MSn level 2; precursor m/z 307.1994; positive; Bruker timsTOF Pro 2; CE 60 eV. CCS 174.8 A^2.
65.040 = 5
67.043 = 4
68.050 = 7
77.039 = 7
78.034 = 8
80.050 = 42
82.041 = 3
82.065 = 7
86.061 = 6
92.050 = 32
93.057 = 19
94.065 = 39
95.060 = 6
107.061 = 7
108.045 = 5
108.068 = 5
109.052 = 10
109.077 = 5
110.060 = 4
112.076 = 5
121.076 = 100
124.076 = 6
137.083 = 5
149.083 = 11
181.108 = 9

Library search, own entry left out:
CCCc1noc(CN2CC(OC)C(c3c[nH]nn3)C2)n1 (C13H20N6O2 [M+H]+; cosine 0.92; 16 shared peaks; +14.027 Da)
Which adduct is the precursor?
[M+H]+
Based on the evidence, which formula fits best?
C13H22N8O
Major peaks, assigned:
149.083 C7H9N4+; 94.065 C6H8N+; 93.057 C6H7N+; 92.050 C6H6N+; 80.050 C5H6N+
Rings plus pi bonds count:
7
Write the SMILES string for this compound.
COC1CN(Cc2nnnn2C(C)(C)C)CC1c1c[nH]nn1
